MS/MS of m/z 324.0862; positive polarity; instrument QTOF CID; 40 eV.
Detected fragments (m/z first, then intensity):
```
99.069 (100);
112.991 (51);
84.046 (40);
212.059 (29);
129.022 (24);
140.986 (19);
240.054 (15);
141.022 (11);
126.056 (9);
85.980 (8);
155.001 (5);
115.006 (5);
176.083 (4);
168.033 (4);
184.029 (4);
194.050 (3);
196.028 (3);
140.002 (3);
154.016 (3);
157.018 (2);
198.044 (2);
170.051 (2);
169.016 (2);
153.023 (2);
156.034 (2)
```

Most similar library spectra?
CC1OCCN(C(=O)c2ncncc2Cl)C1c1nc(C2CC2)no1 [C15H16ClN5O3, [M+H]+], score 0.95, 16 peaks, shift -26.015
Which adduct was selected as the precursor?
[M+H]+
Uncharged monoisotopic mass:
323.0785
Which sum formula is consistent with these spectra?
C13H14ClN5O3
Propose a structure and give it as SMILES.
Cc1noc(C2C(C)OCCN2C(=O)c2ncncc2Cl)n1
